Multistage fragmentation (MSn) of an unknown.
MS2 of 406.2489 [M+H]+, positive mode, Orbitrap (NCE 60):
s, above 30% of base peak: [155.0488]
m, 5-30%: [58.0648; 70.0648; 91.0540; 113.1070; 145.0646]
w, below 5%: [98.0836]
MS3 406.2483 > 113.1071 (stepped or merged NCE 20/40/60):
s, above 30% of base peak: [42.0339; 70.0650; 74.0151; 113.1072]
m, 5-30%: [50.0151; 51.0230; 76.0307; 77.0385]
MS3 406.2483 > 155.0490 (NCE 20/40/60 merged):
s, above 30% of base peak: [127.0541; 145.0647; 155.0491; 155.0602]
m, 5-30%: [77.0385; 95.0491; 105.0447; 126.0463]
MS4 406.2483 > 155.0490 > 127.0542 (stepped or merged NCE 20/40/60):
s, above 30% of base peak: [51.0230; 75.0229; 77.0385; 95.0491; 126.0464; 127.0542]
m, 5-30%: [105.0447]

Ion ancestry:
C25H32N3O2+ -(C19H19NO2)-> C6H13N2+
C25H32N3O2+ -(C14H25N3O)-> C11H7O+ -(CO)-> C10H7+
formula: C25H31N3O2
name: 1-methyl-4-(4-{[1-(naphthalene-1-carbonyl)piperidin-4-yl]oxy}but-2-yn-1-yl)piperazine
smiles: CN1CCN(CC#CCOC2CCN(C(=O)c3cccc4ccccc34)CC2)CC1
